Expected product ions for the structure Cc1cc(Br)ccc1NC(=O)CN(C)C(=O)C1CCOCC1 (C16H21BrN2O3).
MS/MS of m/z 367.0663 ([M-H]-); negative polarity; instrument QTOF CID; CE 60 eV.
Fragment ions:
- 78.919 100
- 183.977 22
- 237.005 2
- 255.012 6
